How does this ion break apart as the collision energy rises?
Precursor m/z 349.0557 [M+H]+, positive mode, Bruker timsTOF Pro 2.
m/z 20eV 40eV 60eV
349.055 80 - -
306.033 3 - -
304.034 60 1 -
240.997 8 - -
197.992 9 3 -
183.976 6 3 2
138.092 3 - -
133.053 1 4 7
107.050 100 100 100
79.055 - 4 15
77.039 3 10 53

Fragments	304.034 C15H15BrNO+, 107.050 C7H7O+, 79.055 C6H7+, 77.039 C6H5+
Formula	C16H17BrN2O2
Name	2-(3-bromophenyl)-2-{[(3-hydroxyphenyl)methyl](methyl)amino}acetamide
Smiles	CN(Cc1cccc(O)c1)C(C(N)=O)c1cccc(Br)c1
